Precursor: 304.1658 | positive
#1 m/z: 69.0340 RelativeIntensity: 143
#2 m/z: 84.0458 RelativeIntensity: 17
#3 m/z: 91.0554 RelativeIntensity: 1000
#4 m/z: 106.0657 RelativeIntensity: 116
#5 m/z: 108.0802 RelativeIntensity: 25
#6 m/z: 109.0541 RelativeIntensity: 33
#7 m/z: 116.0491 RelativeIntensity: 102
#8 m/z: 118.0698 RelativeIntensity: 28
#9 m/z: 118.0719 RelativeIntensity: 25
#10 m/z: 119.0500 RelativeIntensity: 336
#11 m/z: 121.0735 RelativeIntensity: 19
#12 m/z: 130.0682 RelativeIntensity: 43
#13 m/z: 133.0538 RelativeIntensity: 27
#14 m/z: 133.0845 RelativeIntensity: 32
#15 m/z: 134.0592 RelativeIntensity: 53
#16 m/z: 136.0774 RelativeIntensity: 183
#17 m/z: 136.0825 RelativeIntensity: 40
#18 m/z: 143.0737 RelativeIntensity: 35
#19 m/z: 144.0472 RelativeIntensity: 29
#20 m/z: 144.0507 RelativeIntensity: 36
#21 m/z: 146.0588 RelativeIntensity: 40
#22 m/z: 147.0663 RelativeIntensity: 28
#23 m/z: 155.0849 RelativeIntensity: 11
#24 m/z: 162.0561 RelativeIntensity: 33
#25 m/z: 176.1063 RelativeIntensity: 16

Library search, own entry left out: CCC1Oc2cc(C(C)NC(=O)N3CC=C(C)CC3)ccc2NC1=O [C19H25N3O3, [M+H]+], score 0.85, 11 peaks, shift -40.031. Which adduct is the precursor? [M+H]+. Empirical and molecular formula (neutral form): C16H21N3O3. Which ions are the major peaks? 143.0737 C10H9N+; 136.0774 C8H10NO+; 134.0592 C8H8NO+; 119.0500 C8H7O+; 116.0491 C8H6N+; 106.0657 C7H8N+; 91.0554 C7H7+; 69.0340 C4H5O+. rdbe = 8. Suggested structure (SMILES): CCC1Oc2cc(C(C)NC(=O)NC3CC3)ccc2NC1=O. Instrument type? Bruker timsTOF Pro 2. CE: 60 eV. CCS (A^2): 176.9.
